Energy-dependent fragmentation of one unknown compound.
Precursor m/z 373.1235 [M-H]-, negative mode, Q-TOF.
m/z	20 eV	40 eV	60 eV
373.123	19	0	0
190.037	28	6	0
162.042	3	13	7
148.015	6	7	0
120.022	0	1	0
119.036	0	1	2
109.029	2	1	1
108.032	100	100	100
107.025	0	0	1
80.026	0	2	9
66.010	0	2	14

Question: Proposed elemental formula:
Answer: C17H16F2N6O2
Question: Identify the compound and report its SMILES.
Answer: n1oc(CCC(=O)N2CCC(c3c(F)cccc3F)C2)nc1-c1nnc[nH]1
